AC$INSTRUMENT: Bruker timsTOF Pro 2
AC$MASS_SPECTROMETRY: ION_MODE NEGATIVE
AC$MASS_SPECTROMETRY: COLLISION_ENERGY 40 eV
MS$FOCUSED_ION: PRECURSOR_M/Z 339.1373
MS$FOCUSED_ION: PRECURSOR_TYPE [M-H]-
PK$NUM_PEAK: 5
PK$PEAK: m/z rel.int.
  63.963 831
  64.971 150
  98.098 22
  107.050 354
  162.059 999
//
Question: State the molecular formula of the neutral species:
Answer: C16H24N2O4S
Question: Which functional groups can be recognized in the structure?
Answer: sulfone; urea; benzene ring
Question: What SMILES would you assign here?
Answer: Cc1cccc(OCCNC(=O)N2CCC(C)S(=O)(=O)CC2)c1
Question: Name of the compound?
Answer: 7-methyl-N-[2-(3-methylphenoxy)ethyl]-1,1-dioxo-1lambda6,4-thiazepane-4-carboxamide
